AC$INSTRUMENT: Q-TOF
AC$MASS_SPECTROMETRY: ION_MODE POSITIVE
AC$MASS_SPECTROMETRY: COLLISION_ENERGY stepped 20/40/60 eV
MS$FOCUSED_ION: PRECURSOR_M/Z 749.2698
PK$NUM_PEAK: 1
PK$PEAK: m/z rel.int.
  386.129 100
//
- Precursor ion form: [2M+Na]+
- State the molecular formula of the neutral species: C18H19F2N3O3
